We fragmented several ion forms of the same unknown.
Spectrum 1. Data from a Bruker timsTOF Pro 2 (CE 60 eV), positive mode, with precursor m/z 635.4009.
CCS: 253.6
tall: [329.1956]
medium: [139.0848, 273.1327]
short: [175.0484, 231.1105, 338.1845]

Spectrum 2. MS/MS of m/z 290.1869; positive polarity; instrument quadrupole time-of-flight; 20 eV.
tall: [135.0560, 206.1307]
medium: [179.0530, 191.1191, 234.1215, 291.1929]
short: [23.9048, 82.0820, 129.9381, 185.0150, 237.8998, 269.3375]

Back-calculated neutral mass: 306.2058 from 635.4009 as [2M+Na]+; 306.2062 from 290.1869 as [M+H-NH3]+.
{"formula": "C16H26N4O2", "fragments": "from the [2M+Na]+ precursor, 329.1956 C16H26N4NaO2+, 273.1327 C12H18N4NaO2+, 139.0848 C5H12N2NaO+", "name": "2-[1-(1-tert-butyl-5-cyclopropyl-1H-pyrazol-3-yl)-N-(propan-2-yl)formamido]acetamide", "smiles": "CC(C)N(CC(N)=O)C(=O)c1cc(C2CC2)n(C(C)(C)C)n1"}
